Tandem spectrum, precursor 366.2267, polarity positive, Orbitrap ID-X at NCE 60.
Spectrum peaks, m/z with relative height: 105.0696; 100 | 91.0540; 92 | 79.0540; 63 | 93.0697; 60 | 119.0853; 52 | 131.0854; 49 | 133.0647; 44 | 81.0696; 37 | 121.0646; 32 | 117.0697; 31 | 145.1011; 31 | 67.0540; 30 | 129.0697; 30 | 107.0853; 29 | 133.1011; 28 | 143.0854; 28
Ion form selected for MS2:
[M+NH4]+
Neutral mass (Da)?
348.1937
Q: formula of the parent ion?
C20H32NO5+
Propose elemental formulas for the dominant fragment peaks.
133.0647 C9H9O+, 131.0854 C10H11+, 119.0853 C9H11+, 105.0696 C8H9+, 93.0697 C7H9+, 91.0540 C7H7+, 81.0696 C6H9+, 79.0540 C6H7+
Composition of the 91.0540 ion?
C7H7+
What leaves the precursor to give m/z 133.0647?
C11H23NO4
Predicted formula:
C20H28O5
Unsaturation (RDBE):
7
Class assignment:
Eicosanoids
Can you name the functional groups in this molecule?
ester; lactone; ketone
Compound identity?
2(3H)-Furanone, 5-[4-[1-(acetyloxy)-4-oxo-5-[(2Z)-2-penten-1-yl]-2-cyclopenten-1-yl]butyl]dihydro-
Enter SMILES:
CCC=CCC1C(=O)C=CC1(CCCCC1CCC(=O)O1)OC(C)=O
